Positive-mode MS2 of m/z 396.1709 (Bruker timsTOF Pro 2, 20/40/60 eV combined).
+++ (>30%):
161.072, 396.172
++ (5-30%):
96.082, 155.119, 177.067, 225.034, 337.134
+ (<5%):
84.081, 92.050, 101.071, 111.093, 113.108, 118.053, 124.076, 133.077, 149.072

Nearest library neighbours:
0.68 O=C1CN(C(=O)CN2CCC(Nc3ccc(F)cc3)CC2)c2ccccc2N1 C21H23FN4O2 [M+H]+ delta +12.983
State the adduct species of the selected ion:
[M+H]+
Neutral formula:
C17H25N5O4S
Characteristic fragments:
84.081 = tetrahydropyridinium (piperidine type)
Proposed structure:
CNC(=O)CN1CCC(NS(=O)(=O)c2ccc3c(c2)n(C)c(=O)n3C)CC1
